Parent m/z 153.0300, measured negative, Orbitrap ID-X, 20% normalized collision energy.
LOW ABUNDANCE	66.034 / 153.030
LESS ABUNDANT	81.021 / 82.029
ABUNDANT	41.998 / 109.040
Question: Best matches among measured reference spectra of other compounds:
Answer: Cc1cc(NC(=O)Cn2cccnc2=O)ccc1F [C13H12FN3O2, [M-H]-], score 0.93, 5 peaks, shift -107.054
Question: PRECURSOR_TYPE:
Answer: [M-H]-
Question: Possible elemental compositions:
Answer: C4H8F2N2S (-2.3 ppm), C6H6N2O3 (-3.7 ppm)
Question: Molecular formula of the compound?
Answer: C6H6N2O3
Question: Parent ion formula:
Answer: C6H5N2O3-
Question: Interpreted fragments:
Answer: 109.040 C5H5N2O-; 41.998 CNO-
Question: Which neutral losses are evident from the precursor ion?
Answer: CO2 (carbon dioxide) to 109.040
Question: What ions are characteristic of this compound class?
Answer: 41.998 = cyanate
Question: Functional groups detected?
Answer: carboxylic acid, pyrimidine
Question: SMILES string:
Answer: O=C(O)Cn1cccnc1=O
